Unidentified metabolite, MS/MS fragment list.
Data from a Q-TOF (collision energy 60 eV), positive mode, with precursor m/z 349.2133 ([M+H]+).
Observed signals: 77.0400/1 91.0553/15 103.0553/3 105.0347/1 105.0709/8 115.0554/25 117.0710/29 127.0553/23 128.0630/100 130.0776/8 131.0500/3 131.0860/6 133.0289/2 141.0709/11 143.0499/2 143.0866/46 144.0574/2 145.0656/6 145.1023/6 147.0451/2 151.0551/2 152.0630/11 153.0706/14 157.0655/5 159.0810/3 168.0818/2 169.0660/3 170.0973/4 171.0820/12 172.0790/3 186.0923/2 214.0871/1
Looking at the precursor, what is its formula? C19H29N2O4+. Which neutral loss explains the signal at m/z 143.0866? C8H18N2O4. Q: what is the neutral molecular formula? C19H28N2O4. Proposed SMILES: CCC(C)(CNC(=O)N1CCC(c2ccccc2C(=O)O)CC1)OC.
